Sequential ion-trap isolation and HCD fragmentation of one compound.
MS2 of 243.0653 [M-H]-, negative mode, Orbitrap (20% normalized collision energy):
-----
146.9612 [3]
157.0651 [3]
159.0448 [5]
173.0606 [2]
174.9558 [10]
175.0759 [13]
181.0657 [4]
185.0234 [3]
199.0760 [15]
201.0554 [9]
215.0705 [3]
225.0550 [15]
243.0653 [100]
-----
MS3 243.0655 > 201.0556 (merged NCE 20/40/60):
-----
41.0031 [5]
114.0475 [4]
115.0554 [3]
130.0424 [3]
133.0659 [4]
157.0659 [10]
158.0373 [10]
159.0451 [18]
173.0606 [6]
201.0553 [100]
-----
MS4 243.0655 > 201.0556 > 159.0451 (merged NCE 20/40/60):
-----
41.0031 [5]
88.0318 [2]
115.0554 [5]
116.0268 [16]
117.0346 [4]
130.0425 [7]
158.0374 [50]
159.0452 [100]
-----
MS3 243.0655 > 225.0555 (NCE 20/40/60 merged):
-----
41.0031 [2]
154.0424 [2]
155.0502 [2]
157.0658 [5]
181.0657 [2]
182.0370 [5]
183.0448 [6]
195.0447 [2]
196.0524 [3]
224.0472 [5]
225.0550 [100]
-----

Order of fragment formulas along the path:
C14H11O4- -(C2H2O)-> C12H9O3- -(C2H2O)-> C10H7O2-
C14H11O4- -(H2O)-> C14H9O3-
{"formula": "C14H12O4", "class": "Stilbenes", "smiles": "Oc1cc(O)cc(C=Cc2ccc(O)cc2O)c1", "name": "Oxyresveratrol"}
